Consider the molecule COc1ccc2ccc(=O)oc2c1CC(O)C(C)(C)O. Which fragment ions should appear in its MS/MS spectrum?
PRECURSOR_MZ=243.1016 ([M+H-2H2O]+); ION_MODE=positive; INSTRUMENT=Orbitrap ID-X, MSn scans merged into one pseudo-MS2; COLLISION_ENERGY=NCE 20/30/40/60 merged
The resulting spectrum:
# dominant (30-100%)
77.038 [C6H5+] / 95.049 / 103.054 [C8H7+] / 131.049 [C9H7O+] / 173.060 [C11H9O2+] / 189.055 [C11H9O3+] / 201.055 [C12H9O3+] / 243.102 [C15H15O3+]
